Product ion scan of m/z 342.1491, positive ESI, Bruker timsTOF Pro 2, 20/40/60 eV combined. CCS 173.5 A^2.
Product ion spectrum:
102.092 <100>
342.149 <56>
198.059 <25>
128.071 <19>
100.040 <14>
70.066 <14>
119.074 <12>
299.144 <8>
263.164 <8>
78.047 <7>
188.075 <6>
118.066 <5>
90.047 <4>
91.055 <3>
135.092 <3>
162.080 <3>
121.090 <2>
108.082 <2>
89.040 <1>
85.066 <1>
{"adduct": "[M+H]+", "formula": "C15H23N3O4S", "rdbe": "6", "groups": "methoxy; aniline nitrogen; sulfonamide; urea; benzene ring; pyrrolidine", "smiles": "COC1CCN(C(=O)NCc2cccc(N(C)S(C)(=O)=O)c2)C1"}
